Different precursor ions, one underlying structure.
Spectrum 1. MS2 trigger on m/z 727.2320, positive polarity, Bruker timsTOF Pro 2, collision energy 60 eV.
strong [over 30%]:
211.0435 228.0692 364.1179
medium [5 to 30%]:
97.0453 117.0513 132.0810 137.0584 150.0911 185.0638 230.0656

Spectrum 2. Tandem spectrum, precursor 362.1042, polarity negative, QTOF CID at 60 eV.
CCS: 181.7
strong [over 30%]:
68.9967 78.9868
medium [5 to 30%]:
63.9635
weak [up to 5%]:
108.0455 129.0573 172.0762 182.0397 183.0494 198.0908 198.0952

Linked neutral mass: 363.1124 from 727.2320 as [2M+H]+, 363.1115 from 362.1042 as [M-H]-
So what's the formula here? C16H20F3NO3S
Interpreted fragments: from the [M-H]- precursor, 108.0455 C6H6NO-, 78.9868 CH3O2S-, 68.9967 CF3-, 63.9635 O2S-
Structure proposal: Cc1cc(S(C)(=O)=O)cc(C(=O)NC(C)(C2CC2)C(F)(F)F)c1C
